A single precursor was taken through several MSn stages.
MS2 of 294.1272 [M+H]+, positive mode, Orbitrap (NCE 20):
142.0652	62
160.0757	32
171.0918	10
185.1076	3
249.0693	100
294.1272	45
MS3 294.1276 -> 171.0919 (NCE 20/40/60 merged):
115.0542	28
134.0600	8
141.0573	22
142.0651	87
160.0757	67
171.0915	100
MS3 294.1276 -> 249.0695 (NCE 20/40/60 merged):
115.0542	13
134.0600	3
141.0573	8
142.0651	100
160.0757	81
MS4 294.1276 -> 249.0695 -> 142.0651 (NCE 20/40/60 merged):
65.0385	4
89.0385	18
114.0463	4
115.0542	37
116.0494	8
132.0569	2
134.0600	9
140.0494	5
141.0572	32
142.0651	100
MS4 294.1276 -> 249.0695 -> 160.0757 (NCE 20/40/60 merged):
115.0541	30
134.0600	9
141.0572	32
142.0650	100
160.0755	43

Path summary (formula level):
C14H20N3O2S+ -(C3H9NO2S)-> C11H11N2+
C14H20N3O2S+ -(C2H7N)-> C12H13N2O2S+ -(C2H5NO2S)-> C10H8N+
Elemental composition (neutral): C14H19N3O2S
In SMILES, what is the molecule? CN(C)S(=O)(=O)CCNCc1cccc2cccnc12
Can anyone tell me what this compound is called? N,N-dimethyl-2-{[(quinolin-8-yl)methyl]amino}ethane-1-sulfonamide
